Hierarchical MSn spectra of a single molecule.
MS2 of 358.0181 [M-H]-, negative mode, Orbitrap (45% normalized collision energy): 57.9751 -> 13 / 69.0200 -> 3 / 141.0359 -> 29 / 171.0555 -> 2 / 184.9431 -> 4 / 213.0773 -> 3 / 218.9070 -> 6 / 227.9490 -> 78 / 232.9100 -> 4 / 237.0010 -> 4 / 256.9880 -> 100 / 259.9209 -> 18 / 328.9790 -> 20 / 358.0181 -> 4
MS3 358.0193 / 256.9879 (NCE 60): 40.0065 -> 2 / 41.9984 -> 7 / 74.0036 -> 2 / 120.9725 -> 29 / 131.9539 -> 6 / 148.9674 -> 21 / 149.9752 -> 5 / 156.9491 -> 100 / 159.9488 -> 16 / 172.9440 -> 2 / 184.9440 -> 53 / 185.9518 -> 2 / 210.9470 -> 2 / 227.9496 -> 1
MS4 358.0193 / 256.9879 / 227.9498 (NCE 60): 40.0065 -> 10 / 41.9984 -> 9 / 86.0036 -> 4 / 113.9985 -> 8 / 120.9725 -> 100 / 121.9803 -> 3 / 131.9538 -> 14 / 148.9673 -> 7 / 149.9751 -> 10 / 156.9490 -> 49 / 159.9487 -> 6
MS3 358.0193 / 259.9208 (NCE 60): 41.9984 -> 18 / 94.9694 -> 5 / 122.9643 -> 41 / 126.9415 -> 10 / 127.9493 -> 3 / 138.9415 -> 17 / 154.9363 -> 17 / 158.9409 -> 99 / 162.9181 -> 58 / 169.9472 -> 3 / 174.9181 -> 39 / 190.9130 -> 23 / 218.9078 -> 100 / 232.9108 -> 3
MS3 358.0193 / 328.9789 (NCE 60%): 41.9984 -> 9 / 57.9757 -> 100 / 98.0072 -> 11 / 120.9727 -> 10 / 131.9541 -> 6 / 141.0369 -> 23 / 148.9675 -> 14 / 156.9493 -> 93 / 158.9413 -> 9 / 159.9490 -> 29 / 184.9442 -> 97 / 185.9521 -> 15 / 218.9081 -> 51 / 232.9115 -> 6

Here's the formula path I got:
C14H14Cl2N3O2S-, minus C2H5 gives C12H9Cl2N3O2S-
Question: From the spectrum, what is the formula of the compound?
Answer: C14H15Cl2N3O2S
Question: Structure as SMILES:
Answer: CCOc1c(Cl)cc(C(=O)Nc2nnc(C(C)C)s2)cc1Cl
